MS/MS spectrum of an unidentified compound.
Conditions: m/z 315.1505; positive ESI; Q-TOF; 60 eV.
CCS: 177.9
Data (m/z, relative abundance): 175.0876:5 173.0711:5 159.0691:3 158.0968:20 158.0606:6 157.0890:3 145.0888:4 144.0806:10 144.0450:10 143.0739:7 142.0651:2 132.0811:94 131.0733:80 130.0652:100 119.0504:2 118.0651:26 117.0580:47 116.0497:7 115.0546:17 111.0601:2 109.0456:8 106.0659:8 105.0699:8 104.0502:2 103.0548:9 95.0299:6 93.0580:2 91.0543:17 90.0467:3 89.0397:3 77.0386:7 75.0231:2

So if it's [M+H]+, the molecule itself is 315.1505 - 1.0073 = 314.1432 Da.
Formula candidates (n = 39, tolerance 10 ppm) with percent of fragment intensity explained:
C18H19FN2O2 +0.5 ppm, 100%
C11H19FN8S -1.6 ppm, 100%
C13H20ClFN6 +3.3 ppm, 100%
Both C18H19FN2O2 and C11H19FN8S account for the product ions equally. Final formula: C18H19FN2O2 (+0.5 ppm, RDBE 10).
Key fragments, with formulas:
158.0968 C11H12N+, loss of C7H8FNO2
144.0806 C10H10N+, loss of C8H10FNO2
132.0811 C9H10N+, loss of C9H10FNO2
131.0733 C9H9N+, loss of C9H11FNO2
130.0652 C9H8N+, loss of C9H12FNO2
118.0651 C8H8N+, loss of C10H12FNO2
115.0546 C9H7+, loss of C9H13FN2O2
103.0548 C8H7+, loss of C10H13FN2O2
91.0543 C7H7+, loss of C11H13FN2O2; benzyl/tropylium
Cleavage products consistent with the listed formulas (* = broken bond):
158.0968 *CCN1CCCc2c(*)cccc21
144.0806 *CN1CCCc2c(*)cccc21
132.0811 *c1cccc2c1CCCN2*
131.0733 *c1cccc2c1CCCN2*
Answer: 1-[2-(4-fluorophenoxy)ethyl]-1,2,3,4-tetrahydroquinoline-5-carboxamide; C18H19FN2O2; c1ccc(C(N)=O)c2c1N(CCOc1ccc(F)cc1)CCC2
